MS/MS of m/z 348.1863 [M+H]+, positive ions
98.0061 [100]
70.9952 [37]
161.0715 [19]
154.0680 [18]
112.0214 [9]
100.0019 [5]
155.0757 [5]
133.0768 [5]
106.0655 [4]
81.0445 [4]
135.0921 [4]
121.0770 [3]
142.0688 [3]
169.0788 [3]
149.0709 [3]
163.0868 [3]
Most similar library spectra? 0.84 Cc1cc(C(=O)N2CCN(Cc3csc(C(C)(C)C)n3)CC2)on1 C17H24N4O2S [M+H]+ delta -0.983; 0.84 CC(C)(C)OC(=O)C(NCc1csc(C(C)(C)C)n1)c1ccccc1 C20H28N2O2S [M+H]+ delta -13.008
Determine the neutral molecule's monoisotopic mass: 347.1780
Which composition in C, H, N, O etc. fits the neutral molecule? C17H25N5OS
Top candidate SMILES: CC(C)(C)c1nc(CNCC2CCn3ncc(C(N)=O)c3C2)cs1
Which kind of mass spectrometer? Bruker timsTOF Pro 2
Collision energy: 60 eV
CCS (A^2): 184.2
